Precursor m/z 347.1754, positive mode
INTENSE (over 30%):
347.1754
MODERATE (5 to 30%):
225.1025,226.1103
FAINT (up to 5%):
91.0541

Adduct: [M+H]+. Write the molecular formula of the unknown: C22H22N2O2. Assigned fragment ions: 226.1103 C14H14N2O+, 225.1025 C14H13N2O+. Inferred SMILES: Cc1ccc(OCc2ccc(C(=O)NCc3cccnc3)cc2)cc1C. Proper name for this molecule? 4-[(3,4-dimethylphenoxy)methyl]-N-(pyridin-3-ylmethyl)benzamide. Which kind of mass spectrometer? Orbitrap ID-X. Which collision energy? NCE 20.
